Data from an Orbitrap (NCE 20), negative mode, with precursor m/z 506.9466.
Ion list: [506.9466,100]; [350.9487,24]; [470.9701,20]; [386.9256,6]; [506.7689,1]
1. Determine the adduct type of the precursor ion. [M-H]-
2. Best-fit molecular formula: C22H12Cl4N2O4
3. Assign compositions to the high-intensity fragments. 470.9701 C22H10Cl3N2O4-, 386.9256 C15H7Cl4N2O2-
4. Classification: Organic oxygen compounds > Organooxygen compounds > Carbonyl compounds
5. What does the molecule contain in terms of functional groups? ketone, phenol, benzene ring, aryl chloride
6. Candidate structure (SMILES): C(=O)(c1ccccc1O)c1cc(Cl)c(Cl)n1-c1c(C(=O)c2ccccc2O)[nH]c(Cl)c1Cl
7. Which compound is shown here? Marinopyrrole A
8. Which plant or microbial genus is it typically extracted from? Streptomyces
